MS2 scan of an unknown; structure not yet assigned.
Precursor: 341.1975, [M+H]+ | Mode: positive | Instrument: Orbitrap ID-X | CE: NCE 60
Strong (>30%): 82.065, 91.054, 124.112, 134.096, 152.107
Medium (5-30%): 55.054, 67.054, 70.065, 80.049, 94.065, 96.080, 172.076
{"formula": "C19H24N4O2", "smiles": "CNC(=O)c1cc2cc(NC(=O)C3CCN(C4CC4)CC3)ccc2[nH]1"}
